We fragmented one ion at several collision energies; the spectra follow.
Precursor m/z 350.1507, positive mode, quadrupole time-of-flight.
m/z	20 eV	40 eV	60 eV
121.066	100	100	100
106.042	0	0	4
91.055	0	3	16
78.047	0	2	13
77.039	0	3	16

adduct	[M+H]+
fragments	121.066 C8H9O+; 91.055 C7H7+; 78.047 C6H6+; 77.039 C6H5+
formula	C20H19N3O3
smiles	COc1ccc(Cn2ccc(NC(=O)C3COc4ccccc43)n2)cc1
